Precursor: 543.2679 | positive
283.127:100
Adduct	[2M+Na]+
Formula	C12H16N6O
Fragments	283.127 C12H16N6NaO+
Instrument	Bruker timsTOF Pro 2
Collision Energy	20 eV
Ccs	215.9
